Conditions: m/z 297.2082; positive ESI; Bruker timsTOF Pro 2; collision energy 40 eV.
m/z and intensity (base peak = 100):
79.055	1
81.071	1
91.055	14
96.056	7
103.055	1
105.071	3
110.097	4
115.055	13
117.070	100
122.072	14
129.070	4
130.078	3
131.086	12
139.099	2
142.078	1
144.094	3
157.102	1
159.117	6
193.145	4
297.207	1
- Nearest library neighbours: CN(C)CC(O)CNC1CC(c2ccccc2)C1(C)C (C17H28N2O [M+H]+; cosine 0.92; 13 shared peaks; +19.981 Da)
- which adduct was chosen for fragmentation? [M+H]+
- Which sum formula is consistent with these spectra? C18H24N4
- Structural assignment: CC1(C)C(NC2CCc3ncnn3C2)CC1c1ccccc1
